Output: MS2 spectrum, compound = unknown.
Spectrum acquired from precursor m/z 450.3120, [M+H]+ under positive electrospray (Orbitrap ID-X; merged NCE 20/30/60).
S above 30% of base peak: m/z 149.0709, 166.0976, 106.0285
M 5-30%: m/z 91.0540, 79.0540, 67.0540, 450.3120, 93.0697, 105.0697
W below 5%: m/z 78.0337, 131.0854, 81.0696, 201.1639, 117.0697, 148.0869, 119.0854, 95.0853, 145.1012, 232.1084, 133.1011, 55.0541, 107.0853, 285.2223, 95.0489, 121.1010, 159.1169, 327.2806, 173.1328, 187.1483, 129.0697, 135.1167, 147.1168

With [M+H]+ as the ion type, we get M = 450.3120 - 1.0073 = 449.3047.
Formula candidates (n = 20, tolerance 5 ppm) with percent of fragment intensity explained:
C28H39N3O2 +1.1 ppm, 100%
C25H40FN3O3 -1.4 ppm, 100%
C21H36FN9O +4.5 ppm, 99%
Fragment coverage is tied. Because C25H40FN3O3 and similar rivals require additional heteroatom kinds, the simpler C28H39N3O2 is chosen (+1.1 ppm; RDBE 11).
Explaining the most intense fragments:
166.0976 C8H12N3O+, loss of C20H28O
149.0709 C8H9N2O+, loss of C20H31NO
106.0285 C6H4NO+, loss of C22H36N2O
105.0697 C8H9+, loss of C20H31N3O2
93.0697 C7H9+, loss of C21H31N3O2
91.0540 C7H7+, loss of C21H33N3O2
79.0540 C6H7+, loss of C22H33N3O2
78.0337 C5H4N+, loss of C23H36N2O2
67.0540 C5H7+, loss of C23H33N3O2
Top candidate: Nicodicosapent, C28H39N3O2, SMILES C(=CCC=CCC=CCCCC(=O)NCCNC(=O)c1cccnc1)CC=CCC=CCC
